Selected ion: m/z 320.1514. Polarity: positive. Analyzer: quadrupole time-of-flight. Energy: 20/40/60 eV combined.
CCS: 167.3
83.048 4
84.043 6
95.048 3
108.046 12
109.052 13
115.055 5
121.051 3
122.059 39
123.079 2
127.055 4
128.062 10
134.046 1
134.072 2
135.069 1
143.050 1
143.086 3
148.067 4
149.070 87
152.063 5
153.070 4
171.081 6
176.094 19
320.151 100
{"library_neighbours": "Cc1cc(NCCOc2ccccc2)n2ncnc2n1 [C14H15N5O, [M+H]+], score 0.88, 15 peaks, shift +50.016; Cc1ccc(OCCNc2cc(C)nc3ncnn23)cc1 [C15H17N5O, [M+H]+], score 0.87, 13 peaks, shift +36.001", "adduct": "[M+H]+", "neutral_mass": "319.1433", "candidate_formulas": "C15H18FN5O2 (-1.0 ppm), C18H17N5O (+2.5 ppm), C14H25NO5S (-3.8 ppm), C13H17F4N5 (+6.6 ppm); 34 CHNOPSFCl formulas within 10 ppm", "formula": "C18H17N5O", "fragments": "176.094 C8H10N5+; 171.081 C12H11O+; 153.070 C12H9+; 152.063 C12H8+; 128.062 C10H8+; 127.055 C10H7+; 115.055 C9H7+", "smiles": "Cc1cc(NCCOc2cccc3ccccc23)n2ncnc2n1"}
